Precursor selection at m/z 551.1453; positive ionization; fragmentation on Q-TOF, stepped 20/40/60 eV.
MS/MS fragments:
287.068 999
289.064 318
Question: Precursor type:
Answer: [2M+Na]+
Question: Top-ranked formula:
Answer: C12H13ClN4O
